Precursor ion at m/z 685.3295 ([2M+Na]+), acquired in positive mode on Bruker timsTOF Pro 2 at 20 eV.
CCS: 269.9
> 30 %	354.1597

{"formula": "C18H22FN3O2"}
